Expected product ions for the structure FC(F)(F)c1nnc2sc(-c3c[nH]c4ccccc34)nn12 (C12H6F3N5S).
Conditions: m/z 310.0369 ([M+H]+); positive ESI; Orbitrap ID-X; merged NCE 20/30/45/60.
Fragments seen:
- high [over 30%]: 310.0368, 142.0523
- mid [5 to 30%]: 290.0309, 174.0246, 173.0168, 156.0553, 129.0444, 115.0413
